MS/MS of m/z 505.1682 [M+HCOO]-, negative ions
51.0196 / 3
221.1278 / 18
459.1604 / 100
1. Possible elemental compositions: C23H29ClN4O2S (0.0 ppm), C15H30ClF5N4O2S (+0.4 ppm), C19H32Cl2F2N2O4 (-1.6 ppm), C19H27F2N4O5P (+2.8 ppm); 132 CHNOPSFCl formulas within 5 ppm
2. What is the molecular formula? C23H29ClN4O2S
3. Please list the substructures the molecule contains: amide, pyridine, thiophene, aryl chloride
4. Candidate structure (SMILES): Cc1ncc(Cl)cc1NCc1ccc(C(=O)NC(CC2CCCC2)C(=O)NC2CC2)s1
5. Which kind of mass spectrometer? Orbitrap ID-X
6. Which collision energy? 15% (normalized)
